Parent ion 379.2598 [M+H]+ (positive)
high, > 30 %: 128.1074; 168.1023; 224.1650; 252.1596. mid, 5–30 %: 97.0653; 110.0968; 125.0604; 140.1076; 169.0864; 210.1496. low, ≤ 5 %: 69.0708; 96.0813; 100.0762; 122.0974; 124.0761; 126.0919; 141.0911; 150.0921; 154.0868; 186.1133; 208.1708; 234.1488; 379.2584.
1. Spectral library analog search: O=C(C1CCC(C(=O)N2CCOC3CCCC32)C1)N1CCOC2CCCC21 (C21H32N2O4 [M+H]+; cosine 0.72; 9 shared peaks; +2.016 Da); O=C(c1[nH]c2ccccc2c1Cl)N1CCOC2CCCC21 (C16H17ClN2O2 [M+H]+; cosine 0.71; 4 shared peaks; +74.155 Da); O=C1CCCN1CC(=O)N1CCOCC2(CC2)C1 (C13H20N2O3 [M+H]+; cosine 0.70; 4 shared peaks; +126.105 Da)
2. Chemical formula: C21H34N2O4
3. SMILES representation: CC(CCC(=O)N1CCOCC2(CC2)C1)CC(=O)N1CCOCC2(CC2)C1
4. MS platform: Bruker timsTOF Pro 2
5. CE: 40 eV
6. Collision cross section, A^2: 197.4
